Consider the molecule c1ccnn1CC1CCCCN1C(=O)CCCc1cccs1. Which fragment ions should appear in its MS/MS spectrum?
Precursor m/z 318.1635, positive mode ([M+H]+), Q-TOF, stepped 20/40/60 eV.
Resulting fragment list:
strong (>30%): 250.1267
medium (5-30%): 97.0110 98.0968 152.1075
weak (<5%): 166.1343 318.1641
Ion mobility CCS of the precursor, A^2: 169.6
